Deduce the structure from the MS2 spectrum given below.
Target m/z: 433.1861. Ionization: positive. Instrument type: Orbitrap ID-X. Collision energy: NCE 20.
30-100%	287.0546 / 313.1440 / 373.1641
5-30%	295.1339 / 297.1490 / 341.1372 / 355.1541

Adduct [M+H]+ -> M = 433.1861 - 1.0073 = 432.1788 Da
Mass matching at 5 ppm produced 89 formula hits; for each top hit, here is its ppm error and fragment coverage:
C18H25N8O3P +0.2 ppm, 100%
C23H28O8 +0.9 ppm, 100%
C17H21FN10O3 +1.4 ppm, 100%
Fragment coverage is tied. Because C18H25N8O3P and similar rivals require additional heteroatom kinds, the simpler C23H28O8 is chosen (+0.9 ppm; RDBE 10).
Proposed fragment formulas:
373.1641 C21H25O6+, loss of acetic acid (C2H4O2)
355.1541 C21H23O5+, loss of C2H6O3
341.1372 C20H21O5+, loss of C3H8O3
313.1440 C19H21O4+, loss of C4H8O4
297.1490 C19H21O3+, loss of C4H8O5
295.1339 C19H19O3+, loss of C4H10O5
Parts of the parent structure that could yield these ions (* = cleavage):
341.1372 *C(=O)C1CC(*)C(=O)C2C1(C)CCC1C(=O)OC(c3ccoc3)CC12C
313.1440 *C1CC(*)C2(C)CCC3C(=O)OC(c4ccoc4)CC3(C)C2C1=O
Compound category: Lipids and lipid-like molecules / Prenol lipids
The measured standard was Salvinorin A (C23H28O8), SMILES COC(=O)C1CC(OC(C)=O)C(=O)C2C1(C)CCC1C(=O)OC(c3ccoc3)CC12C.
